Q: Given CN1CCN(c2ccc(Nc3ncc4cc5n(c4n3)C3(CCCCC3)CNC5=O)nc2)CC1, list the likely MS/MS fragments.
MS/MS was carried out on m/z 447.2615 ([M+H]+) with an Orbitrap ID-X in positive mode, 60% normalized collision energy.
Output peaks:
308.1618 | 1.00
308.1653 | 0.31
70.0648 | 0.28
323.1490 | 0.20
97.0757 | 0.20
336.1568 | 0.17
58.0649 | 0.17
